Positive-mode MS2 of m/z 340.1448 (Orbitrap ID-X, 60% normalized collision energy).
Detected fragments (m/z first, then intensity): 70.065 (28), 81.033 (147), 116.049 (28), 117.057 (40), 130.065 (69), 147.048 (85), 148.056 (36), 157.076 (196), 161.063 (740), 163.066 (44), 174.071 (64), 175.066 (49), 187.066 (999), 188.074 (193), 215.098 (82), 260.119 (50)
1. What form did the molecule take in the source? [M+H]+
2. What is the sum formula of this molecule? C19H18FN3O2
3. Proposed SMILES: n1ccc(N2CCCC2C(=O)NCc2ccco2)c2cccc(F)c12
4. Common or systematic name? 1-(8-fluoroquinolin-4-yl)-N-[(furan-2-yl)methyl]pyrrolidine-2-carboxamide
